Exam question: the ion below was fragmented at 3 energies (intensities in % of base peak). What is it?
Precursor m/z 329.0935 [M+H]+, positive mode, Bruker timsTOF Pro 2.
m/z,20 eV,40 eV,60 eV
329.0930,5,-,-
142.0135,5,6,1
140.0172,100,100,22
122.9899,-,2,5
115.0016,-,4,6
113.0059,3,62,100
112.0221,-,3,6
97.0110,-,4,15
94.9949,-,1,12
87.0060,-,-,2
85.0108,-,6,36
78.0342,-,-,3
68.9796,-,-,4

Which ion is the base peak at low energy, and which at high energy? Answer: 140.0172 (C6H6NOS+) and 113.0059 (C5H5OS+), respectively.
Which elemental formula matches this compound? C15H15F3N2OS. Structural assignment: CN(Cc1ccc(C(F)(F)F)cc1)Cc1cc(C(N)=O)cs1.
